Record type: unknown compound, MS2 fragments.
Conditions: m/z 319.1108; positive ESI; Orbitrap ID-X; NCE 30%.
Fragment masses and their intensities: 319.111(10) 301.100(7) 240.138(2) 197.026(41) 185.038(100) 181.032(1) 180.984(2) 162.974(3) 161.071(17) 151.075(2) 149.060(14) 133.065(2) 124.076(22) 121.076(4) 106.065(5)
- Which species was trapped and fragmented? [M+H]+
- Looking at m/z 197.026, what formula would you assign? C9H9O3S+
- Molecular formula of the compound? C16H18N2O3S
- Hydrogen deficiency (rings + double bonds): 9
- Structure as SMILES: Cc1cccnc1CNS(=O)(=O)c1ccc2c(c1)CC(C)O2
